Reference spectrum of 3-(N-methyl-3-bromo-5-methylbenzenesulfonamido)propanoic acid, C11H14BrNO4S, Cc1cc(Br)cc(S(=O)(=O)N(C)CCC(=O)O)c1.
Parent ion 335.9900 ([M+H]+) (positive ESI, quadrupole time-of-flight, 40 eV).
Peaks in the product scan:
[89.0421]=3
[90.0477]=5 <C7H6+>
[132.0784]=2
[168.9646]=78 <C7H6Br+>
[168.9677]=23
[170.9630]=100
[196.9785]=2
[198.9671]=7
[232.9197]=3
[232.9279]=20 <C7H6BrO2S+>
[232.9362]=3
[277.9654]=5
Collision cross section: 162.0
